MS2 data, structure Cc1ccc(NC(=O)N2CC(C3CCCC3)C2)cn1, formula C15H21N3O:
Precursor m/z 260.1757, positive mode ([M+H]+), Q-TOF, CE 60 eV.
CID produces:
strong (>30%): 135.056 [C7H7N2O+]
medium (5-30%): 80.050 [C5H6N+] 91.029 [C5H3N2+] 92.049 [C6H6N+] 107.061 [C6H7N2+] 119.024 [C6H3N2O+]
weak (<5%): 134.048 [C7H6N2O+]
